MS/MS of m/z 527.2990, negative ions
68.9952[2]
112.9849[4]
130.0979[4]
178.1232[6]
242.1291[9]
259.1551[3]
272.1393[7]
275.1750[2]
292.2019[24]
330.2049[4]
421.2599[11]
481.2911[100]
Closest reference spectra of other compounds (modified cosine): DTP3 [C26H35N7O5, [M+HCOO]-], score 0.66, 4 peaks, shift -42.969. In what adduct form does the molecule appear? [M+HCOO]-. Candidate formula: C26H38N6O3. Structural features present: amide; guanidine; benzene ring. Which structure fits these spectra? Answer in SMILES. NC(=O)C(Cc1ccccc1)NC(=O)C(CCCN=C(N)N)NC(=O)C12CC3CC(CC(C3)C1)C2. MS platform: Orbitrap ID-X. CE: merged NCE 15/20/60.
